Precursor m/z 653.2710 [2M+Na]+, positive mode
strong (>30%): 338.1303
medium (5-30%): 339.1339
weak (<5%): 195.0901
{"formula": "C17H21N3OS", "groups": "amide; thioether; benzene ring; pyrrolidine; imidazole", "smiles": "n1(-c2cc(C)cc(C)c2)ccnc1SCC(=O)N1CCCC1", "instrument": "Bruker timsTOF Pro 2", "collision_energy": "40 eV", "ccs": "269.5"}
